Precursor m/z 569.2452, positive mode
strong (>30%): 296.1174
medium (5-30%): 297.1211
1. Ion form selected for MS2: [2M+Na]+
2. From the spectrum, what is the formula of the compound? C15H16FN3O
3. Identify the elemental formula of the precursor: C30H32F2N6NaO2+
4. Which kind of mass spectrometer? Bruker timsTOF Pro 2
5. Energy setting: 20 eV
6. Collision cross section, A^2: 239.7
